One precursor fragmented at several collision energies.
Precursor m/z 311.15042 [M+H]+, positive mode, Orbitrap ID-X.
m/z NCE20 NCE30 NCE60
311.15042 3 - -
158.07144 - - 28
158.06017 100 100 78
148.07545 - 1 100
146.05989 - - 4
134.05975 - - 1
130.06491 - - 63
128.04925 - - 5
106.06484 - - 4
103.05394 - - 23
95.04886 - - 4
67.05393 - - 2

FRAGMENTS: 158.06017 C10H8NO+; 130.06491 C9H8N+
FORMULA: C17H18N4O2
SMILES: Cn1ccc2c(C(=O)N3CCC(c4ncon4)CC3)cccc21
